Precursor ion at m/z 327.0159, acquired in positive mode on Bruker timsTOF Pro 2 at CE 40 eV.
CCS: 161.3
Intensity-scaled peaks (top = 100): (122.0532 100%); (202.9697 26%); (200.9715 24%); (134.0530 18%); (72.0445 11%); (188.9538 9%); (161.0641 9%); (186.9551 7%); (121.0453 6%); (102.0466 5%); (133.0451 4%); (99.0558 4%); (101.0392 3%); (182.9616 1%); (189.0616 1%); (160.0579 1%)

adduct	[M+H]+
neutral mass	326.0066
precursor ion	C13H13BrFN2O2+
fragments	200.9715 C8H7BrF+, 186.9551 C7H5BrF+, 134.0530 C9H7F+, 133.0451 C9H6F+, 122.0532 C8H7F+, 121.0453 C8H6F+, 102.0466 C8H6+, 72.0445 C3H6NO+
formula	C13H12BrFN2O2
rdbe	8
groups	amide; benzene ring; aryl fluoride; aryl bromide
smiles	Cc1oncc1NC(=O)CCc1cc(F)ccc1Br
